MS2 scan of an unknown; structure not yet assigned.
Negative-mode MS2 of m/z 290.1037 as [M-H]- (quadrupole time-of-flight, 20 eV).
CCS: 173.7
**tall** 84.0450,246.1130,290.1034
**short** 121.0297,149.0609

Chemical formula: C15H17NO5
Annotated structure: O=C(O)C1(C(=O)NCCc2ccc3c(c2)OCCO3)CC1
